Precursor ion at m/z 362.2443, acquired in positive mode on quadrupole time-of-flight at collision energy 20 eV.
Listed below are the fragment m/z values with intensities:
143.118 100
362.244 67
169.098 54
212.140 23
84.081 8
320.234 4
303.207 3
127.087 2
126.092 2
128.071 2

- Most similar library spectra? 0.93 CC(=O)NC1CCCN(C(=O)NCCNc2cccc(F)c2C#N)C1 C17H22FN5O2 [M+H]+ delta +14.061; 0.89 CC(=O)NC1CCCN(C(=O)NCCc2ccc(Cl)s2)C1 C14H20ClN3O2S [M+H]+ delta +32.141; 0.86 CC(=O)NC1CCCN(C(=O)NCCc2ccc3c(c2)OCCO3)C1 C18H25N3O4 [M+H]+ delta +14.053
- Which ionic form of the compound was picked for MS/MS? [M+H]+
- neutral_monoisotopic_mass: 361.2365
- What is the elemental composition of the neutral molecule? C20H31N3O3
- Note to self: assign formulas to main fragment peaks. 212.140 C10H18N3O2+; 169.098 C8H13N2O2+; 143.118 C7H15N2O+
- What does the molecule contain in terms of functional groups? amide, urea, benzene ring, piperidine
- Structure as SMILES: CC(=O)NC1CCCN(C(=O)NCCOc2cccc(C(C)(C)C)c2)C1
